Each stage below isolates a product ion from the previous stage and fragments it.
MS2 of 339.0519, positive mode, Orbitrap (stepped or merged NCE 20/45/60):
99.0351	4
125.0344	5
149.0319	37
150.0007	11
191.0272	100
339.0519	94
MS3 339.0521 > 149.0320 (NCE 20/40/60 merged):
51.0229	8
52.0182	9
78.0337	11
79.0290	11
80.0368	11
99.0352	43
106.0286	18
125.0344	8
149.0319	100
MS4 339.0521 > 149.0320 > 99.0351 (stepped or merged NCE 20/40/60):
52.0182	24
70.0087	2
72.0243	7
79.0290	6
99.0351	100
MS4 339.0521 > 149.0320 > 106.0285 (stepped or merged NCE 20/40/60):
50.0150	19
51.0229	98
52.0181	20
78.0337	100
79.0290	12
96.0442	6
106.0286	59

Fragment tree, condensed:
C14H10F3N4OS+ -(C9H6N2OS)-> C5H4F3N2+ -(CF2)-> C4H4FN2+
How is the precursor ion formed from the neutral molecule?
[M+H]+
What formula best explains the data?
C14H9F3N4OS
Give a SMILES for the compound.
c1cnc(C(=O)Nc2ccc3sc(C)nc3c2)nc1C(F)(F)F
